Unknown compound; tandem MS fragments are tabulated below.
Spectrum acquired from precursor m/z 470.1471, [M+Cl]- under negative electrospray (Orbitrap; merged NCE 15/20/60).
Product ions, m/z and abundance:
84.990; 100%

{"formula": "C22H24F3N3O3", "smiles": "Cc1cc(-c2ccc3nc(C4CCOCC4)n(CCOC(F)(F)F)c3c2)cn(C)c1=O"}
